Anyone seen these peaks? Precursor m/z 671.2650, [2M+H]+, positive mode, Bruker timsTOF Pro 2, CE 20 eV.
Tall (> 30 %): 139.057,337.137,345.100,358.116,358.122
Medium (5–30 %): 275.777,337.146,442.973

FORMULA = C16H18FN3O4
